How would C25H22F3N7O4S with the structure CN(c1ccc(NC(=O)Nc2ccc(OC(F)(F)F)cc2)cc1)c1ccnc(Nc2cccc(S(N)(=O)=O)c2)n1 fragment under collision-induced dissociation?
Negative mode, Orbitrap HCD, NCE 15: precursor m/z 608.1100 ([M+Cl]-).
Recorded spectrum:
572.1318;100 = C25H21F3N7O4S-
369.1124;57
395.0917;40
608.1086;17
